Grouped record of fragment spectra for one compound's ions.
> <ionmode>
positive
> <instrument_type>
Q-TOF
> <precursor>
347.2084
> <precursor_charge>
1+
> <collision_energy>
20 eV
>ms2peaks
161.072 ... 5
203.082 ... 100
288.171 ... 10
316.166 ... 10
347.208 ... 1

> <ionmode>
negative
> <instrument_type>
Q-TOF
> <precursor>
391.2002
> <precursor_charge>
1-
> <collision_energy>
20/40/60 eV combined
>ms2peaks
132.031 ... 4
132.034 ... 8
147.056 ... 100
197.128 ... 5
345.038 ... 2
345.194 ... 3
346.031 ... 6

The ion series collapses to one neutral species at 346.2011 from 347.2084 as [M+H]+, 346.2020 from 391.2002 as [M+HCOO]-.
{"formula": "C18H26N4O3", "fragments": "from the [M+H]+ precursor, 316.166 C17H22N3O3+; 288.171 C16H22N3O2+; 203.082 C11H11N2O2+; 161.072 C9H9N2O+", "smiles": "c12ccccc1n(CCC(=O)NC(CC(C)C)C(=O)NC)c(=O)n2C", "name": "N,4-dimethyl-2-[3-(3-methyl-2-oxo-2,3-dihydro-1H-1,3-benzodiazol-1-yl)propanamido]pentanamide"}
